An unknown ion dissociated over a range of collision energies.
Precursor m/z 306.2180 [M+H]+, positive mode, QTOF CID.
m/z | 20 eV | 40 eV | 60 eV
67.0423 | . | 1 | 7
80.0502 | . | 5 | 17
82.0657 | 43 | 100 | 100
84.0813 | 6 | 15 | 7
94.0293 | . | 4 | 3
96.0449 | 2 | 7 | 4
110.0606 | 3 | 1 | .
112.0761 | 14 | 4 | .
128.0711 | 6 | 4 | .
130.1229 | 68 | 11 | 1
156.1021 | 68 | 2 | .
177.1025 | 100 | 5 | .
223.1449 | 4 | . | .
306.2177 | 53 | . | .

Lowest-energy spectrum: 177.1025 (C10H13N2O+) on top. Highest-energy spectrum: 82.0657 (C5H8N+) on top.
1. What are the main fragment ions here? 177.1025 C10H13N2O+; 156.1021 C8H14NO2+; 130.1229 C7H16NO+; 112.0761 C6H10NO+; 84.0813 C5H10N+; 82.0657 C5H8N+; 80.0502 C5H6N+
2. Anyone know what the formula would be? C17H27N3O2
3. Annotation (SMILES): C(C)OCC1CCN(C(=O)c2cccn2C2CCNCC2)C1
